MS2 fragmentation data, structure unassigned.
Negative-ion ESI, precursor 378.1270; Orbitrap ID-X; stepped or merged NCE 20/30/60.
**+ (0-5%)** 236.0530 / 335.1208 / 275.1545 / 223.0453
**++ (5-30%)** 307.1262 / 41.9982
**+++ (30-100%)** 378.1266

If [M-H]- is correct, the neutral compound is 378.1270 + 1.0073 = 379.1343 Da.
60 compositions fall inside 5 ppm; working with C21H21N3O2S (-3.1 ppm; RDBE 13).
Proposed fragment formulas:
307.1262 C19H19N2S-, loss of C2HNO2
41.9982 CNO-, loss of C20H20N2OS; cyanate
The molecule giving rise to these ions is NC1CCCN(c2c(C=C3SC(=O)NC3=O)cccc2-c2ccccc2)C1 (C21H21N3O2S).
What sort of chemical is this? Organoheterocyclic compounds > Piperidines > Phenylpiperidines
